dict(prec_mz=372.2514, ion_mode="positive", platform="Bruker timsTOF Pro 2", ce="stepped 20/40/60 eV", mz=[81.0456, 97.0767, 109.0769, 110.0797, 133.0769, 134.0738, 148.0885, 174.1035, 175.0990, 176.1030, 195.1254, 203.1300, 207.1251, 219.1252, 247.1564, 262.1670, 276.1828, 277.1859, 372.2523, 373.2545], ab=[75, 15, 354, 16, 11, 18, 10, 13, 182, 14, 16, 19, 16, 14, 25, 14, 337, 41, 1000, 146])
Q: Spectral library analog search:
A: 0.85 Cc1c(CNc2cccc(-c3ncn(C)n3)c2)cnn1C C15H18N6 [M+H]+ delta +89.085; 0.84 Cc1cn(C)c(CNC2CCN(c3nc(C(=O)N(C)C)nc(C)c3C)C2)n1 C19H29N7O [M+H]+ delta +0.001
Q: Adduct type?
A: [M+H]+
Q: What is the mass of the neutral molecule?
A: 371.2434
Q: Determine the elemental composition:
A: C19H29N7O
Q: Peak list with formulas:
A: 276.1828 C14H22N5O+, 175.0990 C9H11N4+, 109.0769 C6H9N2+, 81.0456 C4H5N2+
Q: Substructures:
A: amide; secondary amine; pyrrolidine; imidazole; pyrimidine
Q: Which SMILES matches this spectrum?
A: Cc1nc(C(=O)N(C)C)nc(N2CCC(NCc3nccn3CC)C2)c1C
